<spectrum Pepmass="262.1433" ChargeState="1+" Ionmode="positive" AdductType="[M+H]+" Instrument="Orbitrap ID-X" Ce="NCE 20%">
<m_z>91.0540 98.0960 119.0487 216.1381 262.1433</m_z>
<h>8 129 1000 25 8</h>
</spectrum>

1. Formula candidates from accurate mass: C13H21F2NS (-1.0 ppm), C10H20ClN5O (+1.5 ppm), C15H19NO3 (-1.8 ppm), C9H20N5O2P (+2.2 ppm), C8H19N7OS (-4.4 ppm); 7 CHNOPSFCl formulas within 5 ppm
2. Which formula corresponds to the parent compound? C15H19NO3
3. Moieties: carboxylic acid; amide; benzene ring
4. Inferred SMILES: Cc1ccccc1C(=O)NC1(C(=O)O)CCCCC1
